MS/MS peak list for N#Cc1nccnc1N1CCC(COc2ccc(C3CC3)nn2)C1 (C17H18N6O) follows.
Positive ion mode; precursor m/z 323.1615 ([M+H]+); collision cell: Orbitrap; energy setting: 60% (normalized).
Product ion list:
(55.054, 23) = C4H7+;
(67.054, 13) = C5H7+;
(79.029, 5) = C4H3N2+;
(94.039, 7) = C4H4N3+;
(97.039, 11) = C4H5N2O+;
(121.051, 6) = C5H5N4+;
(131.035, 5) = C6H3N4+;
(132.055, 12) = C7H6N3+;
(133.050, 100) = C6H5N4+;
(137.071, 21) = C7H9N2O+;
(143.060, 14) = C9H7N2+;
(146.071, 7) = C8H8N3+;
(159.066, 42) = C8H7N4+;
(160.086, 12) = C9H10N3+;
(170.071, 31) = C10H8N3+;
(171.066, 12) = C9H7N4+;
(172.074, 9) = C9H8N4+;
(173.082, 17) = C9H9N4+;
(185.082, 6) = C10H9N4+;
(187.097, 25) = C10H11N4+
